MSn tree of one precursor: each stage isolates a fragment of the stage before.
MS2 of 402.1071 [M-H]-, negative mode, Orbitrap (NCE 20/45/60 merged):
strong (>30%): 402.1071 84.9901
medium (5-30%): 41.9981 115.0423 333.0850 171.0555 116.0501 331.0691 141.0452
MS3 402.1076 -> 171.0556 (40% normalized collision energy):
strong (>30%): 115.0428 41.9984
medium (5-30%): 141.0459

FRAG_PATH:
C20H15F3N3O3- -(C10H8F3NO2)-> C10H7N2O-
Candidate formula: C20H16F3N3O3. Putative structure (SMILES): O=C1NCCN(C(=O)c2ccc3cc[nH]c3c2)C1c1ccc(OC(F)(F)F)cc1.
